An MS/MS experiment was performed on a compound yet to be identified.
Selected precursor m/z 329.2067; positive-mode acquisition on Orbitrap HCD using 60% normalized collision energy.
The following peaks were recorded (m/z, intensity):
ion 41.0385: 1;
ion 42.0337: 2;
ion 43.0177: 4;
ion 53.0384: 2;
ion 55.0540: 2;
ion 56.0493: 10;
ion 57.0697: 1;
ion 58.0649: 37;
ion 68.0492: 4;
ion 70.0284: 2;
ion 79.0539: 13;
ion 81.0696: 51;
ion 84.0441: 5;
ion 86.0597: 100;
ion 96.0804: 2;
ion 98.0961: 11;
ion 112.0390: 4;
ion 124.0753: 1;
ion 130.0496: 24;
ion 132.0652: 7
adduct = [M+H]+
formula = C16H28N2O5
smiles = CCCCOC1CC(NC(=O)N2CCOC(C(=O)O)C2)C1(C)C
